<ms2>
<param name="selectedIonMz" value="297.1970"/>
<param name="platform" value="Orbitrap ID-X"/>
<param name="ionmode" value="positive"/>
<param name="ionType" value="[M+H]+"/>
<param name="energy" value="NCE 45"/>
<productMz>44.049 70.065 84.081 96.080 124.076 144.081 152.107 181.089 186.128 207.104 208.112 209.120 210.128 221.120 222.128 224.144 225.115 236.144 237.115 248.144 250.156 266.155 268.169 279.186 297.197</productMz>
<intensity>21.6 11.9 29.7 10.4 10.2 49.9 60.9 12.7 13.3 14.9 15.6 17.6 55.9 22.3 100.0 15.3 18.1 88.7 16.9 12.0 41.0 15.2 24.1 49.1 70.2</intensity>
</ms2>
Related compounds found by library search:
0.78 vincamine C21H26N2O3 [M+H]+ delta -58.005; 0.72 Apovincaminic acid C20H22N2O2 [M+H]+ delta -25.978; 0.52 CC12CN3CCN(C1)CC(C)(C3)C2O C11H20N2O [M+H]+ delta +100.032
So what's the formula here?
C19H24N2O
Assigned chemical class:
Eburnan-type alkaloids
Which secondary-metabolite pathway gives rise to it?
Alkaloids > Tryptophan alkaloids > Aspidosperma type
Any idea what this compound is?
14-Isoeburnamine
Molecular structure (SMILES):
CCC12CCCN3CCc4c(n(c5ccccc45)C(O)C1)C32
